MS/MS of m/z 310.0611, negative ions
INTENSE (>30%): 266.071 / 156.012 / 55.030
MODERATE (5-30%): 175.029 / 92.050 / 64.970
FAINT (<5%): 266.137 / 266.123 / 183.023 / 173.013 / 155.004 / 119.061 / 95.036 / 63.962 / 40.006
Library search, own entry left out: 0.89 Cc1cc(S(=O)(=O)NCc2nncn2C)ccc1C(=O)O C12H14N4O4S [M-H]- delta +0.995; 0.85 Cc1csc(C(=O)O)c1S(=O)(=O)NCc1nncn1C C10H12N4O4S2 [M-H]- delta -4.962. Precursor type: [M-H]-. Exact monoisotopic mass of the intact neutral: 311.0688. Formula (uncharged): C11H13N5O4S. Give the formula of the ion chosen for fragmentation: C11H12N5O4S-. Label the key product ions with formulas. 266.071 C10H12N5O2S-; 175.029 C4H7N4O2S-; 156.012 C6H6NO2S-; 92.050 C6H6N-; 64.970 HO2S-. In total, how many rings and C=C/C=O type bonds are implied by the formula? 8. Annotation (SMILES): Cc1ncc(S(=O)(=O)NCc2nncn2C)cc1C(=O)O. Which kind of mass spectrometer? Orbitrap ID-X. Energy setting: NCE 30%.
